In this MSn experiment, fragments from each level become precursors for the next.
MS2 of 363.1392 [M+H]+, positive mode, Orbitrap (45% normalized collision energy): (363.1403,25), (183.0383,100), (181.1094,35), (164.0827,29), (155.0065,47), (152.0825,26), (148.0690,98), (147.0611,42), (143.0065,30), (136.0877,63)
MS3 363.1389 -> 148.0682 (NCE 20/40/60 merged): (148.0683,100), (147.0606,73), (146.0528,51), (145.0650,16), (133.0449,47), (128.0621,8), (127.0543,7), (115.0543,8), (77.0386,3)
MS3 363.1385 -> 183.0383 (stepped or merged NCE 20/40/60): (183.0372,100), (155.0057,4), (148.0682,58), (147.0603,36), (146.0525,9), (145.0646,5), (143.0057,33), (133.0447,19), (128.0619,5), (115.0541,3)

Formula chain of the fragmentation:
C18H21ClFN4O+ -(C8H12ClN4O)-> C10H9F+
C18H21ClFN4O+ -(C8H12N4O)-> C10H9ClF+
formula	C18H20ClFN4O
smiles	Cc1nnc2n1CC(C(=O)NCC1(c3ccc(F)cc3Cl)CC1)CC2
